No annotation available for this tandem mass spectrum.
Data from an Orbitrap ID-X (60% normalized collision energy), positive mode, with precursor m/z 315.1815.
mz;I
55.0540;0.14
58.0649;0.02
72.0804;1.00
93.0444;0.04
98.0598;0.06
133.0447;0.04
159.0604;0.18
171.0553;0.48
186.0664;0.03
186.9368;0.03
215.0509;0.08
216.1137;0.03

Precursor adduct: [M+H]+. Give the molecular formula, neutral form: C17H22N4O2. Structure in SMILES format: CN(C)C(=O)Cn1ccc2cc(NC(=O)N3CCCC3)ccc21.
